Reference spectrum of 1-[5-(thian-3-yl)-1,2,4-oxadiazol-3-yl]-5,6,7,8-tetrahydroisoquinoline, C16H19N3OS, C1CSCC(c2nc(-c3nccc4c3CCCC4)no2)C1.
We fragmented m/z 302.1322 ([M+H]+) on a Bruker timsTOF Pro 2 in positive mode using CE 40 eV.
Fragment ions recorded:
> 101.0424 42
> 130.0660 7
> 132.0817 3
> 142.0534 3
> 157.0767 56
> 174.1034 100
> 302.1336 5
CCS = 174.6
